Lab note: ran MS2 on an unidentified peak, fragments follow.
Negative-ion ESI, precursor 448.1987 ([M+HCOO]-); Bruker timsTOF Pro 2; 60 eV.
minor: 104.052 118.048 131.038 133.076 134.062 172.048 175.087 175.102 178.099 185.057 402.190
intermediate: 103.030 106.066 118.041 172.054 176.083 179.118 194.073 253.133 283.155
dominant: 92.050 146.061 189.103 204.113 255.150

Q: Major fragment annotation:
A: 255.150 C16H19N2O-, 204.113 C11H14N3O-, 189.103 C11H13N2O-, 179.118 C10H15N2O-, 176.083 C9H10N3O-, 146.061 C9H8NO-, 118.041 C6H4N3-, 92.050 C6H6N-
Q: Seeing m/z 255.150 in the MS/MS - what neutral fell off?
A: C8H7N3O3
Q: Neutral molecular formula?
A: C23H25N5O2
Q: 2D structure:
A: O=C(CCN1CC2CCCC2(c2nc(-c3cccnc3)no2)C1)Nc1ccccc1
